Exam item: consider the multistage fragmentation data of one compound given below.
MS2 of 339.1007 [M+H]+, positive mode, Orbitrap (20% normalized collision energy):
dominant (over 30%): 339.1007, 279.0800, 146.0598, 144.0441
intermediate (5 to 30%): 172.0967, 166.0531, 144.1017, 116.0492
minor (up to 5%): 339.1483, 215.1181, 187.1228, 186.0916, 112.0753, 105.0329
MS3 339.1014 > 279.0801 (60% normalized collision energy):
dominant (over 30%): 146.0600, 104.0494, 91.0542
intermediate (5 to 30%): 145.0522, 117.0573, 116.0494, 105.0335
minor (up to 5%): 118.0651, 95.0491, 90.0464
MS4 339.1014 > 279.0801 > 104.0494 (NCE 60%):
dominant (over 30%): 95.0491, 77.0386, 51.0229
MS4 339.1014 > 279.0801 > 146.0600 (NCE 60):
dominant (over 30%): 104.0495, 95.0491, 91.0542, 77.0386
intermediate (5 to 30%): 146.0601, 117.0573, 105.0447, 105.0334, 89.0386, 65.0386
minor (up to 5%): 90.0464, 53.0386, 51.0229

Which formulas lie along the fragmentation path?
C15H19N2O5S+ -(C2H4O2)-> C13H15N2O3S+ -(C4H7NO2S)-> C9H8NO+
Q: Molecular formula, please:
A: C15H18N2O5S
Q: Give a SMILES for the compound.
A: COC(=O)C(NS(=O)(=O)c1cnc(-c2ccccc2)o1)C(C)C
